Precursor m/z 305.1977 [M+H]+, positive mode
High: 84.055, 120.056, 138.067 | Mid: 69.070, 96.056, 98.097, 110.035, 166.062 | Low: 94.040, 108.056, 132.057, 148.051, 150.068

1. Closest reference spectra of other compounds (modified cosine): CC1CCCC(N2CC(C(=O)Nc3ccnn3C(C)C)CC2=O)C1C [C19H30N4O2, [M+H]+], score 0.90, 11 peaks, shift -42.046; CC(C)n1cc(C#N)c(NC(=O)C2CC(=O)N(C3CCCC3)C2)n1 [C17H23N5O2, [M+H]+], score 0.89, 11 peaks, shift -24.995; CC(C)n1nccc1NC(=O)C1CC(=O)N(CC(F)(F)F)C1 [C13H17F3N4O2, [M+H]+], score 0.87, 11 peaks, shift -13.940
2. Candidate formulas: C16H24N4O2 (+1.6 ppm), C16H32OS2 (+3.2 ppm), C15H29ClN2O2 (-4.4 ppm), C9H21FN10O (+6.7 ppm); 12 CHNOPSFCl formulas within 10 ppm
3. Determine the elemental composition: C16H24N4O2
4. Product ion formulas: 138.067 C6H8N3O+; 120.056 C6H6N3+; 84.055 C3H6N3+
5. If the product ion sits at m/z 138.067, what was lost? C10H17NO
6. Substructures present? amide, lactam, pyrazole
7. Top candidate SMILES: CC(C)n1nccc1NC(=O)C1CC(=O)N(C2CCCC2)C1
8. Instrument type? Bruker timsTOF Pro 2
9. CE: 60 eV
10. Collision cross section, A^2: 173.5
